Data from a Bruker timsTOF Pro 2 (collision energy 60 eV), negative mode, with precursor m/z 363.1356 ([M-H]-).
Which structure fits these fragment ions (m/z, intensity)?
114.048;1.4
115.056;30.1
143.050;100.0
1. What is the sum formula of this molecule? C21H20N2O4
2. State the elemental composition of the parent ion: C21H19N2O4-
3. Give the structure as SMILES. C1CN(C(=O)c2ccco2)CCC1NC(=O)c1cc2ccccc2cc1O
